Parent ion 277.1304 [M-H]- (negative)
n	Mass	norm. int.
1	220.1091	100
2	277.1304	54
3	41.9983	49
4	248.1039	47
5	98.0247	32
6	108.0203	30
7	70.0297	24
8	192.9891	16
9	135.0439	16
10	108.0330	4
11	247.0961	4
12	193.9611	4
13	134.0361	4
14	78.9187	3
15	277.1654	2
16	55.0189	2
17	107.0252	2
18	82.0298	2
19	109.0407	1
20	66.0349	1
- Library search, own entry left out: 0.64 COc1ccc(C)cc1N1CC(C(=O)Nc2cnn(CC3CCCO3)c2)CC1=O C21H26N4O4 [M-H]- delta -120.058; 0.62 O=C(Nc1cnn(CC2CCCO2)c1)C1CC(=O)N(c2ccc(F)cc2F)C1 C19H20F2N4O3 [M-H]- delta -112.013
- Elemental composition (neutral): C13H18N4O3
- Assigned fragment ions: 248.1039 C12H14N3O3-, 220.1091 C11H14N3O2-, 41.9983 CNO-
- What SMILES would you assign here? O=C1CC(C(=O)Nc2cnn(CC3CCCO3)c2)CN1
- Instrument: Orbitrap ID-X, MSn scans merged into one pseudo-MS2
- CE: merged NCE 20/30/40/45/60
